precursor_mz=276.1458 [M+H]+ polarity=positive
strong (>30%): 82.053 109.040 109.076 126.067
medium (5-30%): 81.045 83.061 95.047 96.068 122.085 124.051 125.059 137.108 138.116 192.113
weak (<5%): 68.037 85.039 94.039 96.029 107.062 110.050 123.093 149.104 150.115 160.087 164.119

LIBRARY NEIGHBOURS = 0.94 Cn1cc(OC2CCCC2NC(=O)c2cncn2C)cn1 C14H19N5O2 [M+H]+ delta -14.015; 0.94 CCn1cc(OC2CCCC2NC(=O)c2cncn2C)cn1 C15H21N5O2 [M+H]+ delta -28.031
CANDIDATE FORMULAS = C13H17N5O2 (+1.1 ppm), C8H20F3N5S (-2.3 ppm), C11H16F3N5 (+10.0 ppm); 12 CHNOPSFCl formulas within 10 ppm
FORMULA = C13H17N5O2
GROUPS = amide, imidazole, pyrazole
SMILES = Cn1cncc1C(=O)NC1CCCC1Oc1cn[nH]c1
INSTRUMENT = Bruker timsTOF Pro 2
COLLISION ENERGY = 40 eV
CCS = 167.2
